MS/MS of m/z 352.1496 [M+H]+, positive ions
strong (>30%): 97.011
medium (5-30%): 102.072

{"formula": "C17H22FN3O2S", "precursor_ion": "C17H23FN3O2S+", "fragments": "102.072 C5H9FN+", "groups": "tertiary amine; urea; pyrrolidine; furan; thiophene", "smiles": "CN(CC1CC(F)CN1Cc1cccs1)C(=O)NCc1ccoc1", "instrument": "Bruker timsTOF Pro 2", "collision_energy": "60 eV", "ccs": "179.0"}
